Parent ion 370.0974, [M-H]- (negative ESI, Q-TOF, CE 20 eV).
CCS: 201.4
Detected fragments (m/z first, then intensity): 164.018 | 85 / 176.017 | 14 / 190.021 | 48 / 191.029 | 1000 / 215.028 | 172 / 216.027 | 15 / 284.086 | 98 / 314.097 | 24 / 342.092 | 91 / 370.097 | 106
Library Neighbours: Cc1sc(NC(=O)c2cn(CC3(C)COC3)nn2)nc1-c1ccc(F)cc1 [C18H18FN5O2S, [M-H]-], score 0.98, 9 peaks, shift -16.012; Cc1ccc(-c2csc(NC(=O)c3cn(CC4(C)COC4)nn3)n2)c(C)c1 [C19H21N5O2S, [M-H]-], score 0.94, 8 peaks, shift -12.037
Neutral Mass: 371.1052
Candidate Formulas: C17H17N5O3S (-1.4 ppm), C9H15F6N5O4 (+5.0 ppm), C13H16F2N7O2P (-6.6 ppm); 114 CHNOPSFCl formulas within 10 ppm
Formula: C17H17N5O3S
Fragments: 191.029 C9H7N2OS-, 190.021 C7H4N5S-
Rdbe: 12
Smiles: CC1(Cn2cc(C(=O)Nc3nc(-c4cccc(O)c4)cs3)nn2)COC1
